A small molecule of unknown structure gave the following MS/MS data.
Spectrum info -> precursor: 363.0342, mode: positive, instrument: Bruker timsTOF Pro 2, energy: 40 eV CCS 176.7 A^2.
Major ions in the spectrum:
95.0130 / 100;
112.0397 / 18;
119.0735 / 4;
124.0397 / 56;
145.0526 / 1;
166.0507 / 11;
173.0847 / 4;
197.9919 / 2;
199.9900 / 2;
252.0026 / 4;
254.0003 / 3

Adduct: [M+H]+
Fragments: 173.0847 C11H11NO+, 166.0507 C8H8NO3+, 124.0397 C6H6NO2+, 112.0397 C5H6NO2+, 95.0130 C5H3O2+
Formula: C16H15BrN2O3
Rdbe: 10
Smiles: O=C(NCCC(=O)N1CCc2ccc(Br)cc21)c1ccco1
